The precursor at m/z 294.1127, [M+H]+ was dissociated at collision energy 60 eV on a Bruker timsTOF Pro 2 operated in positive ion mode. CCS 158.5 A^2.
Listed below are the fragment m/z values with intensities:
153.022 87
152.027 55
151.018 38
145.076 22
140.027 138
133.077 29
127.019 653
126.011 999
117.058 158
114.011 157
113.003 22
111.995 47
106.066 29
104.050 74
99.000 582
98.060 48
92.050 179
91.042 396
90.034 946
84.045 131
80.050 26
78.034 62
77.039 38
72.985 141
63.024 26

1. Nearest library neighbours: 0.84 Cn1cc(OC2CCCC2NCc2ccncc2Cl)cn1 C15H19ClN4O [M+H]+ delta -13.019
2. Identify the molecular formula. C13H16ClN5O
3. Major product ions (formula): 140.027 C7H7ClN+, 126.011 C6H5ClN+, 117.058 C8H7N+, 114.011 C5H5ClN+, 92.050 C6H6N+, 91.042 C6H5N+, 90.034 C6H4N+, 84.045 C4H6NO+
4. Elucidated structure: Clc1cccnc1CN1CCOC(Cn2ccnn2)C1
